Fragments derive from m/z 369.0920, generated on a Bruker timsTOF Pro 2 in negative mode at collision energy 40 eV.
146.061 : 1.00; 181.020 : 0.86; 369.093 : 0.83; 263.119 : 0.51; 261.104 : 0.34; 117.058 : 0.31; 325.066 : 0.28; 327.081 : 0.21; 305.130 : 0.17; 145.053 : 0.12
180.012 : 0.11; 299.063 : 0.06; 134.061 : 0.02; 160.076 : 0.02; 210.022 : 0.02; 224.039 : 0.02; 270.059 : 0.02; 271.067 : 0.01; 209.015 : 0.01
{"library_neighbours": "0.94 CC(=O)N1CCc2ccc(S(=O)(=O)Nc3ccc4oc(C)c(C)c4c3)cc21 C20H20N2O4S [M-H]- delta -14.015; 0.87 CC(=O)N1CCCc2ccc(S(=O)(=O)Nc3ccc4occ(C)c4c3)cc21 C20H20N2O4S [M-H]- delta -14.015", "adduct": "[M-H]-", "formula": "C19H18N2O4S", "fragments": "327.081 C17H15N2O3S-; 325.066 C17H13N2O3S-; 181.020 C8H7NO2S-; 180.012 C8H6NO2S-; 146.061 C9H8NO-; 145.053 C9H7NO-; 117.058 C8H7N-", "smiles": "CC(=O)N1CCc2ccc(S(=O)(=O)Nc3ccc4occ(C)c4c3)cc21"}
